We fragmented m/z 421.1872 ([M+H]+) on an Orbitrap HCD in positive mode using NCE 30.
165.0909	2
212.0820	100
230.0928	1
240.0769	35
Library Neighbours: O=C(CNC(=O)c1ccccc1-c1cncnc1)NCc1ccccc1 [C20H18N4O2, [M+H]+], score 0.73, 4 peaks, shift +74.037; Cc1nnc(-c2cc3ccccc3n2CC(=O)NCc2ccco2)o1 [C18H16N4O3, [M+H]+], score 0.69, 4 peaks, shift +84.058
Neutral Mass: 420.1798
Formula: C23H24N4O4
Fragments: 240.0769 C13H10N3O2+; 212.0820 C12H10N3O+
Groups: amide; methoxy; benzene ring; indole
Smiles: COc1ccc(CCNC(=O)Cn2c(-c3nnc(C)o3)cc3ccccc32)cc1OC
